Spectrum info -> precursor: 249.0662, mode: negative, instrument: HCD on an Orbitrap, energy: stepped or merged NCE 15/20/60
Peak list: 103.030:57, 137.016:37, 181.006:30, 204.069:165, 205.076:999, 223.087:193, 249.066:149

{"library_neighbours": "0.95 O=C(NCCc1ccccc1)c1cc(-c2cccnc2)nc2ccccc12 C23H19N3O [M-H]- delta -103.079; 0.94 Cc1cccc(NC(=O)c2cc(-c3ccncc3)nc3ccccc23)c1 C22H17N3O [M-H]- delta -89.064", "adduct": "[M-H]-", "neutral_mass": "250.0742", "formula": "C15H10N2O2", "precursor_ion": "C15H9N2O2-", "fragments": "205.076 C14H9N2-; 204.069 C14H8N2-", "smiles": "c1(C(=O)O)cc(-c2cccnc2)nc2ccccc12"}
